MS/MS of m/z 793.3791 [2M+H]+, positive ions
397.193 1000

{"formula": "C23H25FN2O3", "instrument": "Bruker timsTOF Pro 2", "collision_energy": "20 eV", "ccs": "281.7"}
